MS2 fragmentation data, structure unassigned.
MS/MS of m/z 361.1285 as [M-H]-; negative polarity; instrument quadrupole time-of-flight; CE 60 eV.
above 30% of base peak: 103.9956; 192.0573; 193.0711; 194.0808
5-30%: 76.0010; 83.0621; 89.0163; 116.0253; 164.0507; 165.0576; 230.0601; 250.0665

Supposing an [M-H]- ion, M works out to 361.1285 + 1.0073 = 362.1358 Da.
Accurate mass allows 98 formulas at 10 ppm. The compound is C18H17F3N4O (+0.9 ppm, 11 rings plus double bonds).
With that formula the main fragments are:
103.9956 C3F2NO-, loss of C15H16FN3
76.0010 C2F2N-, loss of C16H16FN3O
Our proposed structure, CC(C)n1ncc2c(C(=O)NCC(F)(F)F)cc(-c3ccccc3)nc21, matches the formula C18H17F3N4O.
